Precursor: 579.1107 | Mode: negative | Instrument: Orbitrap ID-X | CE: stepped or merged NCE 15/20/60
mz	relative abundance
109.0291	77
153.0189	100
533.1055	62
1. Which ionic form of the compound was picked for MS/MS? [M+HCOO]-
2. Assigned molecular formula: C22H27ClO13
3. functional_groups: ester, phenol, alcohol, glycoside, benzene ring
4. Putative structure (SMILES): O=C(OC1C2CC3OCC(O)(C1Cl)C2C(OC1OC(CO)C(O)C(O)C1O)O3)c1ccc(O)c(O)c1
